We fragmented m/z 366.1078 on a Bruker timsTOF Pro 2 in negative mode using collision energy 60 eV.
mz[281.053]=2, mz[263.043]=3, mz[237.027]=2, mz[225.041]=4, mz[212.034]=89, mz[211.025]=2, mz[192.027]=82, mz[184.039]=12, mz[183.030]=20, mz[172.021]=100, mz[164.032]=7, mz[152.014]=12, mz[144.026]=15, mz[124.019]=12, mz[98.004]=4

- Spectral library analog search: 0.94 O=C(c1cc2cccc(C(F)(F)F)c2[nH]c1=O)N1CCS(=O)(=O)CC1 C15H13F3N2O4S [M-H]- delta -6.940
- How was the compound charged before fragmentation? [M-H]-
- neutral_monoisotopic_mass: 367.1144
- Which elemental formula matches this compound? C17H16F3N3O3
- Which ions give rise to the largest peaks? 212.034 C10H5F3NO-, 192.027 C10H4F2NO-, 184.039 C9H5F3N-, 183.030 C9H4F3N-, 172.021 C10H3FNO-
- Structure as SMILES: CN1CCN(C(=O)c2cc3cccc(C(F)(F)F)c3[nH]c2=O)CCC1=O
